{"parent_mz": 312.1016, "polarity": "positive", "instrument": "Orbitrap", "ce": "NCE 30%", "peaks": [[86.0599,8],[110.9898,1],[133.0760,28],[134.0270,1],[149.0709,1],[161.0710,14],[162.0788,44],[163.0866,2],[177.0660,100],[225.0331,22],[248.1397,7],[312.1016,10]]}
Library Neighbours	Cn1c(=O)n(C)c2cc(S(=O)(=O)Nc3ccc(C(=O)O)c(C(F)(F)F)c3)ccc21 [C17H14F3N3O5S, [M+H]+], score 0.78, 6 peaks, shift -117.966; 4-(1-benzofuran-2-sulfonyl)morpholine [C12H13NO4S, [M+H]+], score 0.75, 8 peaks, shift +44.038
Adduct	[M+H]+
Candidate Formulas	C13H17N3O4S (+1.1 ppm), C11H19F2N3OS2 (+1.8 ppm), C14H13N7S (-3.2 ppm), C14H10FN7O (+4.0 ppm), C11H22NO5PS (-4.2 ppm); 25 CHNOPSFCl formulas within 5 ppm
Formula	C13H17N3O4S
Fragments	225.0331 C9H9N2O3S+; 162.0788 C9H10N2O+; 161.0710 C9H9N2O+; 133.0760 C8H9N2+; 86.0599 C4H8NO+
Neutral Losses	C4H9NO (morpholine) to 225.0331
Name	4-{[5-(3,4-DIMETHYL-1H-PYRAZOL-5-YL)FURAN-2-YL]SULFONYL}MORPHOLINE
Smiles	Cc1[nH]nc(-c2ccc(S(=O)(=O)N3CCOCC3)o2)c1C
